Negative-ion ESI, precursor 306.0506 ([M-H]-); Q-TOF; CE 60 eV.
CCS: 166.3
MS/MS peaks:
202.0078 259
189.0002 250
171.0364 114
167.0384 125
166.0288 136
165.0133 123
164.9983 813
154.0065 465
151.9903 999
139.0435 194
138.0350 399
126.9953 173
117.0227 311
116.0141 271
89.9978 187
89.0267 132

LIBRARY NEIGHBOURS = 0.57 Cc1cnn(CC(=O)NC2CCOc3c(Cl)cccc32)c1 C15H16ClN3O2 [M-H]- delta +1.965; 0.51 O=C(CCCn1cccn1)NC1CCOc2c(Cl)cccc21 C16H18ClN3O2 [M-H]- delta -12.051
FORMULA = C13H13ClF3NO2
PRECURSOR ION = C13H12ClF3NO2-
GROUPS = amide, methoxy, benzene ring, trifluoromethyl, aryl chloride
SMILES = COc1cc(Cl)ccc1CNC(=O)C1CC1C(F)(F)F
